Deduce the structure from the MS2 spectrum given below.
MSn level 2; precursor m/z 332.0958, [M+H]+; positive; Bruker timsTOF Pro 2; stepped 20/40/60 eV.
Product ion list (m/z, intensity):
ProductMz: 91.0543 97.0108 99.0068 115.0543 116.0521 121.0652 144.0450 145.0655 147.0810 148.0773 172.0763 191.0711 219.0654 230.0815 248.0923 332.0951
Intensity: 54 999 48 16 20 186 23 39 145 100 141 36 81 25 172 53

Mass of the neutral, [M+H]+ basis: 332.0958 - 1.0073 = 331.0885 Da
formula_candidates=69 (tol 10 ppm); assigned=C17H17NO4S; error=+2.1 ppm; rdbe=10
Can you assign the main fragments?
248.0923 C13H14NO4+, loss of C4H4S
219.0654 C12H11O4+, loss of C5H7NS
172.0763 C11H10NO+, loss of C6H8O3S
148.0773 C9H10NO+, loss of C8H8O3S
147.0810 C10H11O+, loss of C7H7NO3S
121.0652 C8H9O+, loss of C9H9NO3S
99.0068 C4H3O3+, loss of C13H15NOS
97.0108 C5H5S+, loss of C12H13NO4
91.0543 C7H7+, loss of C10H11NO4S; benzyl/tropylium
Best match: COc1ccc(C2C(C(=O)O)CC(=O)N2Cc2ccsc2)cc1 [C17H17NO4S]
